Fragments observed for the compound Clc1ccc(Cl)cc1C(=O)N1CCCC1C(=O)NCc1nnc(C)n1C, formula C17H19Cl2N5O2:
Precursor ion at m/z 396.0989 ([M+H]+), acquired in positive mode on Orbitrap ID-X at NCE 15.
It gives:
# MAJOR
127.0976 [C5H11N4+] 396.0977 [C17H20Cl2N5O2+]
# MODERATE
242.0131 [C11H10Cl2NO+] 270.0080 [C12H10Cl2NO2+]
